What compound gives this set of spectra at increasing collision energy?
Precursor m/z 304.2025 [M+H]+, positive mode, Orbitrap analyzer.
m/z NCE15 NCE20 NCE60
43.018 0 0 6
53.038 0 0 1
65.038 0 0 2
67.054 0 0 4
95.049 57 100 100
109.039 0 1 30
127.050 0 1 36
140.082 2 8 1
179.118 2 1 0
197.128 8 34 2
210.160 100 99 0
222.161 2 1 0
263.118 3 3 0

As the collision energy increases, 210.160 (C11H20N3O+) gives way to 95.049 (C6H7O+) as the dominant ion.
{"fragments": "210.160 C11H20N3O+, 109.039 C5H5N2O+, 95.049 C6H7O+", "formula": "C17H25N3O2", "smiles": "CCC(CC)n1nc(C(=O)N(C)Cc2ccc(C)o2)cc1C"}
